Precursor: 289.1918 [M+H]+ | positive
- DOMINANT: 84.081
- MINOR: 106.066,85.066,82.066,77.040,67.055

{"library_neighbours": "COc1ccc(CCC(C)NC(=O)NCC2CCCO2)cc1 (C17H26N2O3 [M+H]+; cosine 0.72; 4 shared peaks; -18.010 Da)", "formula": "C17H24N2O2", "fragments": "84.081 C5H10N+, 67.055 C5H7+", "smiles": "O=C(C1CCOCC1)N1CCCC(Nc2ccccc2)C1", "name": "1-(oxane-4-carbonyl)-N-phenylpiperidin-3-amine", "instrument": "Bruker timsTOF Pro 2", "collision_energy": "60 eV", "ccs": "172.4"}
